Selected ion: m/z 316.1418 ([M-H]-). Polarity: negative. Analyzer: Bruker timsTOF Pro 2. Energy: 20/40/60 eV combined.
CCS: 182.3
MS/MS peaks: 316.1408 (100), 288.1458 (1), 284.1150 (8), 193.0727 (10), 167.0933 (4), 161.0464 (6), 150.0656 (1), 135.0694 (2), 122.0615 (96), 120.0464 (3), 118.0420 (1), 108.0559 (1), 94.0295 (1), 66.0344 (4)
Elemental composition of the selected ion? C15H18N5O3-
Based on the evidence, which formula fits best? C15H19N5O3
Proposed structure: COC1CC(c2ncn[nH]2)N(C(=O)c2noc3c2CCCC3)C1
Putative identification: 3-[(2S,4R)-4-methoxy-2-(1H-1,2,4-triazol-5-yl)pyrrolidine-1-carbonyl]-4,5,6,7-tetrahydro-1,2-benzoxazole
